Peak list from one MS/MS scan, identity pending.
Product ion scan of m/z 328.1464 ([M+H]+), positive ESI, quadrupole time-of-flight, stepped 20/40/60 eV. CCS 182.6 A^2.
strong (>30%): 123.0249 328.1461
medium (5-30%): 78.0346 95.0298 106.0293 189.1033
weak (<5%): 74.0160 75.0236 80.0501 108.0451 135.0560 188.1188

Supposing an [M+H]+ ion, M works out to 328.1464 - 1.0073 = 327.1391 Da.
44 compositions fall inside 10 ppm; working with C18H18FN3O2 (+2.5 ppm; RDBE 11).
Fragment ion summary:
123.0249 C7H4FO+, loss of C11H15N3O
106.0293 C6H4NO+, loss of C12H15FN2O
95.0298 C6H4F+, loss of C12H15N3O2
In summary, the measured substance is O=C(NC1CCN(C(=O)c2cccnc2)CC1)c1ccc(F)cc1, of composition C18H18FN3O2.
